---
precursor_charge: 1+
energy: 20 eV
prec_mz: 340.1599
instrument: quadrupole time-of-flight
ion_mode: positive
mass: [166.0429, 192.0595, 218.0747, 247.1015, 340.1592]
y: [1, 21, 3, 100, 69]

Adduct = [M+H]+
Formula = C18H21N5S
Smiles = Cc1cc2c(N3CCN(CCc4ccccn4)CC3)ncnc2s1
